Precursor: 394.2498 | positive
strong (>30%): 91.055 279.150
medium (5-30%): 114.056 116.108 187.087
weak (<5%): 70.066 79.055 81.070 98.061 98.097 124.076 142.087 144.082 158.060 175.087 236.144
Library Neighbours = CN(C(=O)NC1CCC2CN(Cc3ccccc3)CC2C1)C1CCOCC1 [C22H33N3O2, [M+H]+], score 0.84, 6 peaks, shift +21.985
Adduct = [M+H]+
Formula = C24H31N3O2
Diagnostic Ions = 91.055 = benzyl/tropylium, 70.066 = pyrrolinium (proline/pyrrolidine immonium)
Groups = alcohol, tertiary amine, urea, benzene ring, pyrrolidine
Smiles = OCCC1CCCN1C(=O)NC1CN(Cc2ccccc2)CC1c1ccccc1
Instrument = Bruker timsTOF Pro 2
Collision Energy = 40 eV
Ccs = 201.2
